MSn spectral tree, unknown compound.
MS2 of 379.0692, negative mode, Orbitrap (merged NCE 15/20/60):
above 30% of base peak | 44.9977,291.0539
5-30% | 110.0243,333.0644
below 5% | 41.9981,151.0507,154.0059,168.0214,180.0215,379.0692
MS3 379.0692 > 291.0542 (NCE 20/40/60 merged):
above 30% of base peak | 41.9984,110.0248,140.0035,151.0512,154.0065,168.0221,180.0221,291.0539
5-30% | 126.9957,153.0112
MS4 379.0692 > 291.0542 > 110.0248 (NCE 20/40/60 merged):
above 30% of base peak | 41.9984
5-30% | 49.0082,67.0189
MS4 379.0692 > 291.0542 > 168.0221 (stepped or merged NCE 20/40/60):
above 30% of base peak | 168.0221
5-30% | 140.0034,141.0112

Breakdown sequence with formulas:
C17H16ClN2O6- -(C3H4O3)-> C14H12ClN2O3- -(C9H8ClNO)-> C5H4NO2-
C17H16ClN2O6- -(C3H4O3)-> C14H12ClN2O3- -(C6H5NO2)-> C8H7ClNO-
1. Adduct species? [M+HCOO]-
2. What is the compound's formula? C16H15ClN2O4
3. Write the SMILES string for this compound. O=C(NCCN1Cc2cc(Cl)ccc2OCC1=O)c1ccoc1
